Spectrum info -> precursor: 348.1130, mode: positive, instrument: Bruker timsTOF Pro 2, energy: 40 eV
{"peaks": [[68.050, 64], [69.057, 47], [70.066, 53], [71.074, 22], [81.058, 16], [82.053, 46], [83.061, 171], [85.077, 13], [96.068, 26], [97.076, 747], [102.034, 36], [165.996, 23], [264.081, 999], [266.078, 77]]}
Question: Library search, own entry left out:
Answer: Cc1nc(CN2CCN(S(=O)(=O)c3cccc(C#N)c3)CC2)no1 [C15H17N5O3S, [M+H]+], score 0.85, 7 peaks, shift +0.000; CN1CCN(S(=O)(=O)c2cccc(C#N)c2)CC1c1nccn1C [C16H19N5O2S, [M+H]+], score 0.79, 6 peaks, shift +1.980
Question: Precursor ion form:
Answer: [M+H]+
Question: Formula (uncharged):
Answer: C15H17N5O3S
Question: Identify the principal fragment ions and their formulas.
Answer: 264.081 C12H14N3O2S+; 97.076 C5H9N2+; 83.061 C4H7N2+
Question: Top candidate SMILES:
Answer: C1CN(Cc2noc(C)n2)CCN1S(=O)(=O)c1ccc(C#N)cc1
